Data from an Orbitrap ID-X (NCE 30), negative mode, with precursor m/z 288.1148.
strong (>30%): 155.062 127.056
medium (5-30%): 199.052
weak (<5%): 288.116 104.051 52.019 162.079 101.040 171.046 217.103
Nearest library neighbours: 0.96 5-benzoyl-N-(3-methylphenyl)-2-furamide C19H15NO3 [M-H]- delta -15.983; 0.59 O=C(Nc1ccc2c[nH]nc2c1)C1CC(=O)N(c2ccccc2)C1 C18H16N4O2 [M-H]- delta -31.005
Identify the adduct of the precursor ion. [M-H]-
Molecular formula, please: C18H15N3O
What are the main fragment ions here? 155.062 C10H7N2-
Annotation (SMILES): O=C(NCc1ccccc1)c1cnnc(-c2ccccc2)c1
